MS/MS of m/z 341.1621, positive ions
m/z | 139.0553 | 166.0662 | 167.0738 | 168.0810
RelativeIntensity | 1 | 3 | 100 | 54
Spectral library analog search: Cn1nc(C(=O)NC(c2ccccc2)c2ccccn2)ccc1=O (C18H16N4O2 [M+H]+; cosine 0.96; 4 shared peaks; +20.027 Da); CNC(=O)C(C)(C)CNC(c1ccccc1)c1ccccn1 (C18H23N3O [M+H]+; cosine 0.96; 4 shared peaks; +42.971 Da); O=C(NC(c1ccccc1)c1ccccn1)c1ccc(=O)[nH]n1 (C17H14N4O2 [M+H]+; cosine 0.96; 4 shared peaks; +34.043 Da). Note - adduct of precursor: [M+H]+. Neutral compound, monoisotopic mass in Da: 340.1535. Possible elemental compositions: C9H25N8O2PS (-3.1 ppm), C18H20N4O3 (+3.8 ppm), C18H28O2S2 (+5.1 ppm), C13H20F4N4O2 (+7.6 ppm); 47 CHNOPSFCl formulas within 10 ppm. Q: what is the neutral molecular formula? C18H20N4O3. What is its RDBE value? 11. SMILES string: CC(=O)NCC(=O)NCC(=O)NC(c1ccccc1)c1ccccn1. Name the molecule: 2-acetamido-N-({[phenyl(pyridin-2-yl)methyl]carbamoyl}methyl)acetamide. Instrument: Bruker timsTOF Pro 2. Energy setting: 60 eV.
